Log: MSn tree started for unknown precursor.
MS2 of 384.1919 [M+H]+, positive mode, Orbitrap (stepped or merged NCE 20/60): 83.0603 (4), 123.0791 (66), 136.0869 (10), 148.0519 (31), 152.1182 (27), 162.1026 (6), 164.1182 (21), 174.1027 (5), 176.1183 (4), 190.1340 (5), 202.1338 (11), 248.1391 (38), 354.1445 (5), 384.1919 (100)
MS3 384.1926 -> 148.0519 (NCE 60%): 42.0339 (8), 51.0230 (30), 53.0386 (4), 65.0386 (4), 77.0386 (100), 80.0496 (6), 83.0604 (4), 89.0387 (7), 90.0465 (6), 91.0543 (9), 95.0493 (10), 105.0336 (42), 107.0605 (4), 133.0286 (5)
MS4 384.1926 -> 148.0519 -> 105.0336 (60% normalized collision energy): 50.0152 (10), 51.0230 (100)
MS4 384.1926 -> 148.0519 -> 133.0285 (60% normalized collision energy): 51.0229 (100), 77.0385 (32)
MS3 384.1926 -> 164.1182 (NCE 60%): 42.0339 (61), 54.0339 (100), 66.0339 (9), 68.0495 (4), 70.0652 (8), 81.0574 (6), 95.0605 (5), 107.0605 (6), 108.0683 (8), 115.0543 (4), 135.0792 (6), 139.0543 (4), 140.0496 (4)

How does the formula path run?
C21H26N3O4+ -(C12H18N3O2)-> C9H8O2+ -(C2H3O)-> C7H5O+
C21H26N3O4+ -(C12H18N3O2)-> C9H8O2+ -(CH3)-> C8H5O2+
C21H26N3O4+ -(C12H12O4)-> C9H14N3+
{"formula": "C21H25N3O4", "smiles": "CCCc1nc(C)cc(N2CC3c4cccc(OC)c4OCC3(C(=O)O)C2)n1"}
